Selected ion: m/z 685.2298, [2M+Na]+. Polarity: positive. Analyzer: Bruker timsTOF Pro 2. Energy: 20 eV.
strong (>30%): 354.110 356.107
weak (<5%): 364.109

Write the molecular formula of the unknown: C16H18ClN5O
From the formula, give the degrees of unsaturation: 10
